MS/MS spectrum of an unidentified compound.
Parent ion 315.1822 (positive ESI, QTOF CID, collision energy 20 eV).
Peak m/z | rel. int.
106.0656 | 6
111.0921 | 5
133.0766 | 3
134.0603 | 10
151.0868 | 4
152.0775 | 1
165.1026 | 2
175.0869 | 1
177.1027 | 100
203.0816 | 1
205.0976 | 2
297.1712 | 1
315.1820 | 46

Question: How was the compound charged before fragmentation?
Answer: [M+H]+
Question: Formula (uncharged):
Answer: C17H22N4O2
Question: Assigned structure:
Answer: CCc1ccnc(C(=O)NC(C)c2nc(C3CCCC3)no2)c1
